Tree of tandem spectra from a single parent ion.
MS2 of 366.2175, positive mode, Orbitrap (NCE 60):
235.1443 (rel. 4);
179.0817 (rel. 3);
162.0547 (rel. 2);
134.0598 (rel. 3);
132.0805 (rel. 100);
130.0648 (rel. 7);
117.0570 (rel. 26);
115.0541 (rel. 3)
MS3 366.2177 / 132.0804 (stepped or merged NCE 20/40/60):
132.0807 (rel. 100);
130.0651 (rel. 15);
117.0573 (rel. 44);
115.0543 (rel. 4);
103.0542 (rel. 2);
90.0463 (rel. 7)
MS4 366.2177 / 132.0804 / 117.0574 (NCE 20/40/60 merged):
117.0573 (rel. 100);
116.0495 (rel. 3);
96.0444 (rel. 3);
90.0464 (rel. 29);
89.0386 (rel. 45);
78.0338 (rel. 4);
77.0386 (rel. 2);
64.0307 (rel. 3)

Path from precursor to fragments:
C22H28N3O2+, minus C13H18N2O2 gives C9H10N+, minus CH3 gives C8H7N+
1. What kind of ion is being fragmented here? [M+H]+
2. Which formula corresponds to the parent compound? C22H27N3O2
3. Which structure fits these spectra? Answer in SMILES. CC(C)CN(C(=O)c1cc(C2CC2)[nH]c(=O)c1)C1CCCc2cccnc21
